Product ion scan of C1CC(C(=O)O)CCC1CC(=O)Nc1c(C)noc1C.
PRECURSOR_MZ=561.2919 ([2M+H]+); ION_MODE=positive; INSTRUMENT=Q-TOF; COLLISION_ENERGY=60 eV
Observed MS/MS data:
+++, > 30 %: [81.0717 [C6H9+]; 95.0866 [C7H11+]; 113.0717 [C5H9N2O+]; 123.0819 [C8H11O+]; 235.1451 [C13H19N2O2+]]
++, 5–30 %: [79.0556 [C6H7+]; 96.0458 [C5H6NO+]; 105.0690 [C8H9+]; 131.0834; 141.0914 [C8H13O2+]; 151.0758 [C9H11O2+]; 155.0846; 281.1502 [C14H21N2O4+]]
